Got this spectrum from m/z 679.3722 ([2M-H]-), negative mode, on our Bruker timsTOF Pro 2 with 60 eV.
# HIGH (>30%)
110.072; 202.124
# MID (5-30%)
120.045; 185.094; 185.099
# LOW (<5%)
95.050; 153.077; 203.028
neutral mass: 340.1899
formula: C19H24N4O2
fragments: 202.124 C13H16NO-; 153.077 C6H9N4O-; 120.045 C7H6NO-; 110.072 C5H8N3-; 95.050 C6H7O-
smiles: Cc1cc(NC(=O)NC2CC3(CCCC3)Oc3ccccc32)n(C)n1
name: 1-{3,4-dihydrospiro[1-benzopyran-2,1'-cyclopentan]-4-yl}-3-(1,3-dimethyl-1H-pyrazol-5-yl)urea
